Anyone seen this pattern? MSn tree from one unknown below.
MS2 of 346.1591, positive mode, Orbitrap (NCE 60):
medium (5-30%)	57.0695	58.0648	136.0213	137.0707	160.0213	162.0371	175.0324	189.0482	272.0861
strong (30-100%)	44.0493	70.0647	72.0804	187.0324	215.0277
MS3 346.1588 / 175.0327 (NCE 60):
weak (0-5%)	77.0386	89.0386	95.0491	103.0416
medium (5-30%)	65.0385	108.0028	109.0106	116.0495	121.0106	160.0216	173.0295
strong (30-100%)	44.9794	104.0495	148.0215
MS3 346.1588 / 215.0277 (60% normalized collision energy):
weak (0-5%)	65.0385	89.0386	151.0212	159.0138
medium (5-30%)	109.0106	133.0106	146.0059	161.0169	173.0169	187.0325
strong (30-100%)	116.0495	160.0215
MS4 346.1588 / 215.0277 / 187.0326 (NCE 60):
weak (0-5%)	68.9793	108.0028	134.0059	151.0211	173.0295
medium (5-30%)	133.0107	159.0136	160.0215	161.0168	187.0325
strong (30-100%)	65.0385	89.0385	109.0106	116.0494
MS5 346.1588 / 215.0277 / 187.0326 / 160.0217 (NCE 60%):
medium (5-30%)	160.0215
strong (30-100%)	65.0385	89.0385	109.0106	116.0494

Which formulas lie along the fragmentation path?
C18H24N3O2S+, minus C9H17NO2 gives C9H7N2S+
C18H24N3O2S+, minus C7H17NO gives C11H7N2OS+, minus CO gives C10H7N2S+, minus CHN gives C9H6NS+
What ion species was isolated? [M+H]+
Which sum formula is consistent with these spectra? C18H23N3O2S
What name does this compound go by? (Chimeric precursor selection)
Elucidated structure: CCCCOCCCN1CC(=O)C(c2nc3ccccc3s2)=C1N
